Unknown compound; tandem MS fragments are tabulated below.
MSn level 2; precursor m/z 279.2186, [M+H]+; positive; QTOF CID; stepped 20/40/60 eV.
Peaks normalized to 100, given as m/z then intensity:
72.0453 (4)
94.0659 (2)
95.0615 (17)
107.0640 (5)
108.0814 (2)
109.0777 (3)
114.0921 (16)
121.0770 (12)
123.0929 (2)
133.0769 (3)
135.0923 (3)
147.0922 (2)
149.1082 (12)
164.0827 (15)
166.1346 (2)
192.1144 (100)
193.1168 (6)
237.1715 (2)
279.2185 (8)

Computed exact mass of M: 278.2107
Report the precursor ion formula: C15H27N4O+
Fragmentation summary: 192.1144 C10H14N3O+; 164.0827 C8H10N3O+; 149.1082 C9H13N2+; 121.0770 C7H9N2+; 114.0921 C6H12NO+; 109.0777 C6H9N2+; 95.0615 C5H7N2+; 72.0453 C3H6NO+
Propose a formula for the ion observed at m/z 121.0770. C7H9N2+
Elemental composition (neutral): C15H26N4O
Compute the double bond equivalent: 5
Report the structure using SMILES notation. CCN(C(=O)N1CCC(c2ccnn2C)CC1)C(C)C
